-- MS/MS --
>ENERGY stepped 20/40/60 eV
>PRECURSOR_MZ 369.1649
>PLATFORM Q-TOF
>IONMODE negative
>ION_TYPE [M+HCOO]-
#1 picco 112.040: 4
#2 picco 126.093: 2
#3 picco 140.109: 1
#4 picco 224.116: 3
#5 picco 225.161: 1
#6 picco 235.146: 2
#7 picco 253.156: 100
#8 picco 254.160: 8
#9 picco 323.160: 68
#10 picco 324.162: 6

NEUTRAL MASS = 324.1661
FORMULA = C14H23F3N2O3
FRAGMENTS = 323.160 C14H22F3N2O3-; 253.156 C13H21N2O3-; 112.040 C5H6NO2-
NEUTRAL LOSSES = CH2O2 (formic acid from the adduct) to 323.160
SMILES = CCC(NC(=O)CN1CCCCCCC1=O)C(O)C(F)(F)F
